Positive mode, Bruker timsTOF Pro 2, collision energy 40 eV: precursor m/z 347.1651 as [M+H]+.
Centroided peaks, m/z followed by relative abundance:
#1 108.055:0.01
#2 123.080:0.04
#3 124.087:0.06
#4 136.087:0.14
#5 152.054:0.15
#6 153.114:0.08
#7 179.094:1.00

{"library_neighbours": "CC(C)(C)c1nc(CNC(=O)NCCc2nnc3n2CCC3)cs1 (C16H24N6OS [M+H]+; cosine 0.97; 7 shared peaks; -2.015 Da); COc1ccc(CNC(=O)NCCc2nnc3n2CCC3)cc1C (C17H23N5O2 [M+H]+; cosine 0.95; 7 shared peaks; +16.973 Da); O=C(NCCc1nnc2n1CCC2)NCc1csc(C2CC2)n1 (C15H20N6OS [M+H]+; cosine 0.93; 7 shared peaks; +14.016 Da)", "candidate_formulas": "C16H22N6OS (+0.7 ppm), C13H23FN6O2S (-2.6 ppm), C14H28ClFO6 (+5.7 ppm); 62 CHNOPSFCl formulas within 10 ppm", "formula": "C16H22N6OS", "smiles": "C1Cc2nnc(CCNC(=O)NC(C)c3csc(C4CC4)n3)n2C1"}
